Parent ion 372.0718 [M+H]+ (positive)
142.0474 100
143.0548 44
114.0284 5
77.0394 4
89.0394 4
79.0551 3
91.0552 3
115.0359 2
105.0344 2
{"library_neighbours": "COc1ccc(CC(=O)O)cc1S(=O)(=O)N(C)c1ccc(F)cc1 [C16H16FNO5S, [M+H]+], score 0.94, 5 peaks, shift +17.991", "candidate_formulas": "C21H16Cl2FN (+0.4 ppm), C16H15F2NO5S (+1.7 ppm), C13H23Cl2N3OS2 (-3.9 ppm), C9H15F6N5S2 (-7.5 ppm), C17H14FN5S2 (-7.9 ppm); 144 CHNOPSFCl formulas within 10 ppm", "formula": "C16H15F2NO5S", "fragments": "142.0474 C7H6F2N+; 114.0284 C6H4F2+", "smiles": "COc1ccc(CC(=O)O)cc1S(=O)(=O)N(C)c1ccc(F)c(F)c1", "instrument": "Bruker timsTOF Pro 2", "collision_energy": "60 eV", "ccs": "172.5"}
